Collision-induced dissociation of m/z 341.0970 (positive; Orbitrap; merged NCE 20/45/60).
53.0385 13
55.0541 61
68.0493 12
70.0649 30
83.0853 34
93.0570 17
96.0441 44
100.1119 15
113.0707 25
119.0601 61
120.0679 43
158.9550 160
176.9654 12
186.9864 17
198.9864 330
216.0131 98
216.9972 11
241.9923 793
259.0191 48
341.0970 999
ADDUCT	[M+H]+
FORMULA	C14H21BrN4O
FRAGMENTS	259.0191 C8H12BrN4O+, 241.9923 C8H9BrN3O+, 216.0131 C7H11BrN3+, 198.9864 C7H8BrN2+, 158.9550 C4H4BrN2+, 119.0601 C7H7N2+, 96.0441 C5H6NO+, 55.0541 C4H7+
SMILES	C1CCCC(NC(=O)N2CC(Cn3cc(Br)cn3)C2)C1
